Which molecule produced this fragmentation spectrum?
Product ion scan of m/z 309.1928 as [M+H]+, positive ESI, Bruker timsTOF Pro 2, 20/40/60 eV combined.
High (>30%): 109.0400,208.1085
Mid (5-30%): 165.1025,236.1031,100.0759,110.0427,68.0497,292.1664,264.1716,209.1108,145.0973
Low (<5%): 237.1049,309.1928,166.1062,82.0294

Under [M+H]+, neutral M equals 309.1928 - 1.0073 = 308.1855 Da.
My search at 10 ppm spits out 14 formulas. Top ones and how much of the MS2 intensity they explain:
C15H24N4O3 +2.2 ppm, 92%
C10H25ClN8O +5.0 ppm, 42%
C9H25N8O2P +5.6 ppm, 45%
Top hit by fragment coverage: C15H24N4O3 [+2.2 ppm, RDBE 6]
Fragment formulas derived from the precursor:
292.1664 C15H22N3O3+, loss of ammonia (H3N)
236.1031 C11H14N3O3+, loss of C4H11N
208.1085 C10H14N3O2+, loss of C5H11NO
165.1025 C9H13N2O+, loss of C6H12N2O2
109.0400 C5H5N2O+, loss of C10H20N2O2
100.0759 C5H10NO+, loss of C10H15N3O2
68.0497 C4H6N+, loss of C11H19N3O3
Substructures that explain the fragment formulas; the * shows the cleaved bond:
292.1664 *C(=O)C1CC(OC)CN1C(=O)c1cn(C(C)(C)C)nc1C
236.1031 *C(=O)C1CC(OC)CN1C(=O)c1cn(*)nc1C
208.1085 *C1CC(OC)CN1C(=O)c1cn(*)nc1C
165.1025 *C(=O)c1cn(C(C)(C)C)nc1C
The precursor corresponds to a C15H24N4O3 species with structure c1(C(=O)N2CC(OC)CC2C(N)=O)cn(C(C)(C)C)nc1C.
Caveat: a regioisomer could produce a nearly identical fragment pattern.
